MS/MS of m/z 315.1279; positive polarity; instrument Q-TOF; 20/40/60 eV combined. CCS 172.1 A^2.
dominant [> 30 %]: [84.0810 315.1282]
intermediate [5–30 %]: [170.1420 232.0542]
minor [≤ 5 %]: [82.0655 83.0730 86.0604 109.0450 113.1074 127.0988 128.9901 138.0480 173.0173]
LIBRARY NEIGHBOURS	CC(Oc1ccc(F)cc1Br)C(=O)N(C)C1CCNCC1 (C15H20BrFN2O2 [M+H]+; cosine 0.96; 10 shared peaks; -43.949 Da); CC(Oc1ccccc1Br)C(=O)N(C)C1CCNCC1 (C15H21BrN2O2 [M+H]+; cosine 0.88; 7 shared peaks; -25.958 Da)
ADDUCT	[M+H]+
NEUTRAL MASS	314.1197
CANDIDATE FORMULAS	C15H20ClFN2O2 (+2.8 ppm), C14H25Cl2FO2 (-3.0 ppm), C9H15FN10S (+6.5 ppm), C12H24ClFN2O2S (-7.9 ppm), C10H18ClF3N6 (-8.7 ppm); 44 CHNOPSFCl formulas within 10 ppm
FORMULA	C15H20ClFN2O2
PRECURSOR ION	C15H21ClFN2O2+
RDBE	6
SMILES	CC(Oc1ccc(F)cc1Cl)C(=O)N(C)C1CCNCC1
NAME	2-(2-chloro-4-fluorophenoxy)-N-methyl-N-(piperidin-4-yl)propanamide
